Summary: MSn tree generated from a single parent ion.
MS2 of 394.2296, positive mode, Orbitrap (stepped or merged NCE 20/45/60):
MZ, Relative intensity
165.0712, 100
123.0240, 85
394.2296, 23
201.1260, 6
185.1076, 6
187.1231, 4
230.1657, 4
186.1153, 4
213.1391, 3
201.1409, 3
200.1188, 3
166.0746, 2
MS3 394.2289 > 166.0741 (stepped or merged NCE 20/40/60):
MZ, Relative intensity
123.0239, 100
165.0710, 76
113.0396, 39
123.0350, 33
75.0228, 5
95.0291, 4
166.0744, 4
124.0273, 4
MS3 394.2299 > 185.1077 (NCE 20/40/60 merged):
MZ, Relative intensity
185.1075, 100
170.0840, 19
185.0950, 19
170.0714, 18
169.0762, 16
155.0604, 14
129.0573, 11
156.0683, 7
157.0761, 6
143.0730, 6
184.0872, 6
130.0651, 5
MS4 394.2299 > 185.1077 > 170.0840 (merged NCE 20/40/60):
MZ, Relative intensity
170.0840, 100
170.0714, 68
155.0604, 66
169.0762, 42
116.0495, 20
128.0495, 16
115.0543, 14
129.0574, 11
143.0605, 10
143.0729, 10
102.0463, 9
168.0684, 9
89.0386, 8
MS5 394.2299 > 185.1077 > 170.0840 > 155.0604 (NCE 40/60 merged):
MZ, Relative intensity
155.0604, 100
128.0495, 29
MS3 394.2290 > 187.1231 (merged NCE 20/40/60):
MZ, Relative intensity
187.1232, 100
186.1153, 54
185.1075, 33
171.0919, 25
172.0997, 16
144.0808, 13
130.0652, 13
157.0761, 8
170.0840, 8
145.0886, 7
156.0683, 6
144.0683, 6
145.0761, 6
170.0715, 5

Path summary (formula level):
C24H29FN3O+ -(C12H16FNO)-> C12H13N2+ -(CH3)-> C11H10N2+ -(CH3)-> C10H7N2+
C24H29FN3O+ -(C12H14FNO)-> C12H15N2+
{"adduct": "[M+H]+", "formula": "C24H28FN3O", "class": "Organooxygen compounds / Carbonyl compounds", "name": "lumateperone", "smiles": "CN1CCN2c3c(cccc31)C1CN(CCCC(=O)c3ccc(F)cc3)CCC12"}
